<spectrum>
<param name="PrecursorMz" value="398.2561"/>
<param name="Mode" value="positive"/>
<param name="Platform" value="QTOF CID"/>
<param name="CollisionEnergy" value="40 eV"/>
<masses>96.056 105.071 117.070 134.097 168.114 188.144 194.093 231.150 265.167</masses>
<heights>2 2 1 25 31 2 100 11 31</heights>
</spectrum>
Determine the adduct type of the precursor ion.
[M+H]+
What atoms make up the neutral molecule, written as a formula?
C22H31N5O2
PRECURSOR_FORMULA:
C22H32N5O2+
Name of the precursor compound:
1-[2-methyl-2-(1,2,3,4-tetrahydroisoquinolin-2-yl)propyl]-3-{1-[(oxolan-3-yl)methyl]-1H-pyrazol-5-yl}urea
Any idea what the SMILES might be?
CC(C)(CNC(=O)Nc1ccnn1CC1CCOC1)N1CCc2ccccc2C1
